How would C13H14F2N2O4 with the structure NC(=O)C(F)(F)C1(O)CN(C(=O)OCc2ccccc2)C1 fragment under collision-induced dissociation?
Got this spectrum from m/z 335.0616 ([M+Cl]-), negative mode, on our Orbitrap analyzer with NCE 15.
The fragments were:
41.9981:12 84.0250:3 104.0312:4 148.0211:6 191.0268:4 256.0788:8 299.0849:100
